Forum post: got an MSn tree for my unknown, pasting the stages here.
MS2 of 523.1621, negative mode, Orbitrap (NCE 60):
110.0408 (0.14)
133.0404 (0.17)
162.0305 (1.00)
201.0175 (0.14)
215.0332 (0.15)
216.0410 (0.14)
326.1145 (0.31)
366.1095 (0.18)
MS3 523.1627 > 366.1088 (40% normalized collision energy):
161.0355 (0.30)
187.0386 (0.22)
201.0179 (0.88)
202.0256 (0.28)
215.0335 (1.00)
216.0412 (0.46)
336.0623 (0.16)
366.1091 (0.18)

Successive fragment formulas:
C26H24FN4O7- -(C7H8FNO2)-> C19H16N3O5-
- Which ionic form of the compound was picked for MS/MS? [M+HCOO]-
- Assigned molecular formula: C25H23FN4O5
- Annotated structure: COc1ccc(CCn2c(=O)c3ncccc3n(CC(=O)Nc3ccc(F)cc3)c2=O)cc1OC
